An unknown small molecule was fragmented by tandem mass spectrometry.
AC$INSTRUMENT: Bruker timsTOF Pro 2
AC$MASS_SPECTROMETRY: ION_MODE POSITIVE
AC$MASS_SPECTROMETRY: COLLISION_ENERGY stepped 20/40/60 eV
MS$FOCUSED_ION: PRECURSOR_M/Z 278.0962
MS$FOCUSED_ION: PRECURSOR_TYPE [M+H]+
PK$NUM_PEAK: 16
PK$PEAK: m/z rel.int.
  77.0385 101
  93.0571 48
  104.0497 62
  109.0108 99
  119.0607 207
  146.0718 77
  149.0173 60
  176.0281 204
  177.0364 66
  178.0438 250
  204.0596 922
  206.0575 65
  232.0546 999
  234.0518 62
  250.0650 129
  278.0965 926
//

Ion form [M+H]+; neutral M computed as 278.0962 - 1.0073 = 277.0889.
Candidate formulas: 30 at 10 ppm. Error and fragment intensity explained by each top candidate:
C7H14F3N3O5 +1.3 ppm, 77%
C13H15N3O2S +1.5 ppm, 93%
C10H13F2N3O4 +5.5 ppm, 86%
Looks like C13H15N3O2S is the answer: fragments fit, +1.5 ppm, RDBE 8.
Identify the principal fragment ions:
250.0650 C11H12N3O2S+, loss of ethylene (C2H4)
232.0546 C11H10N3OS+, loss of ethanol (C2H6O)
204.0596 C10H10N3S+, loss of C3H6O2
178.0438 C8H8N3S+, loss of C5H8O2
176.0281 C8H6N3S+, loss of C5H10O2
Give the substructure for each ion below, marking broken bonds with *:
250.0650 *OC(=O)C(C)Sc1ncn(-c2ccccc2)n1
232.0546 *C(=O)C(C)Sc1ncn(-c2ccccc2)n1
204.0596 *C(C)Sc1ncn(-c2ccccc2)n1
178.0438 *Sc1ncn(-c2ccccc2)n1
Pretty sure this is CCOC(=O)C(C)Sc1ncn(-c2ccccc2)n1 - formula checks out as C13H15N3O2S.
